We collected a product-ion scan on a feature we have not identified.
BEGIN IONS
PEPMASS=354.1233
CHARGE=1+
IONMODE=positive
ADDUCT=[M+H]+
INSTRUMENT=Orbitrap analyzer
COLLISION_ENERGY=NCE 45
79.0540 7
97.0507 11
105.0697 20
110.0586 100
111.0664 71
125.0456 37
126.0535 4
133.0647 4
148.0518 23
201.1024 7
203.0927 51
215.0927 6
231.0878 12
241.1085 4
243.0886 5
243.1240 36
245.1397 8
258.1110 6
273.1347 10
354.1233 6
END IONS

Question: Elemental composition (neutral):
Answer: C14H19N5O4S
Question: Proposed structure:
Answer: COc1cc(C(C)C)c(Oc2cnc(N)nc2N)cc1S(N)(=O)=O
Question: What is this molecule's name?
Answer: Gefapixant
